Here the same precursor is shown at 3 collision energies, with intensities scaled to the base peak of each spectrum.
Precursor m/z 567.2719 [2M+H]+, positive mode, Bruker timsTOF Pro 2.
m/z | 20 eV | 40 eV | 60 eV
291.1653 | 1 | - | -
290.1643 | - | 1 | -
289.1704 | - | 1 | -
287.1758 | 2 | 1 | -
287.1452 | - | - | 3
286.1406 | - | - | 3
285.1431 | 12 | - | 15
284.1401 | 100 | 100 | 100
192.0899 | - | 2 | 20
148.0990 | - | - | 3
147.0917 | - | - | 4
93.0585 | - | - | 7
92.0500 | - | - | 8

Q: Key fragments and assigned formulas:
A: 284.1401 C16H18N3O2+
Q: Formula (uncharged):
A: C16H17N3O2
Q: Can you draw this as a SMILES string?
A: Cc1ccc(NCc2cccnc2)cc1N1CCOC1=O
